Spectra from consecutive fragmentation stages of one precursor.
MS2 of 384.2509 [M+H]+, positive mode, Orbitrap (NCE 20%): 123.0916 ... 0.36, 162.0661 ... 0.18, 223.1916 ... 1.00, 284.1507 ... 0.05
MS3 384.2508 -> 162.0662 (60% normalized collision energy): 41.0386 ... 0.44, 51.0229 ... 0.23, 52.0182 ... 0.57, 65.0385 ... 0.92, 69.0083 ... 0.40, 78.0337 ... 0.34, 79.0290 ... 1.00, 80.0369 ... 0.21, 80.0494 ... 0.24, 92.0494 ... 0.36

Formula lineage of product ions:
C20H30N7O+ -(C12H22N4)-> C8H8N3O+
1. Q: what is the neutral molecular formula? C20H29N7O
2. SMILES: CCCn1cc(CN2CCCN(C(=O)Nc3ccc(C4CC4)nn3)CC2)cn1
